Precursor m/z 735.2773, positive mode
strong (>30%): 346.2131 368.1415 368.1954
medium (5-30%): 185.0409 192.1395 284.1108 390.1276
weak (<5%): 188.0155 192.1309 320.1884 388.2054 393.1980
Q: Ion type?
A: [2M+H]+
Q: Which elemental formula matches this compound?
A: C17H19F2N3O4
Q: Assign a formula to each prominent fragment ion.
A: 368.1415 C17H20F2N3O4+, 185.0409 C9H7F2O2+
Q: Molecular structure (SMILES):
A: CCOc1ccc(F)c(C(=O)N2CC(OC)CC2c2nnc(C)o2)c1F
Q: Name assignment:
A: 2-[(2R,4S)-1-(3-ethoxy-2,6-difluorobenzoyl)-4-methoxypyrrolidin-2-yl]-5-methyl-1,3,4-oxadiazole
Q: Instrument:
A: Bruker timsTOF Pro 2
Q: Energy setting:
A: 20/40/60 eV combined
Q: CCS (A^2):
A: 255.9
